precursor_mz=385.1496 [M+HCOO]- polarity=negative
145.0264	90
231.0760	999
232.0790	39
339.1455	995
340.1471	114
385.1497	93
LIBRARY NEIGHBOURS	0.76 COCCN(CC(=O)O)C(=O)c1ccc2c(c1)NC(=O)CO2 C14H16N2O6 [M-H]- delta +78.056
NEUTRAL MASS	340.1511
FORMULA	C16H19F3N4O
FRAGMENTS	339.1455 C16H18F3N4O-, 231.0760 C10H10F3N2O-, 145.0264 C7H4F3-
GROUPS	urea, benzene ring, pyrazole, trifluoromethyl
SMILES	c1cc(C(F)(F)F)ccc1C(C)NC(=O)NCCc1ccnn1C
NAME	3-[2-(1-methyl-1H-pyrazol-5-yl)ethyl]-1-[(1R)-1-[4-(trifluoromethyl)phenyl]ethyl]urea
INSTRUMENT	Bruker timsTOF Pro 2
COLLISION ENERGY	stepped 20/40/60 eV
CCS	192.5
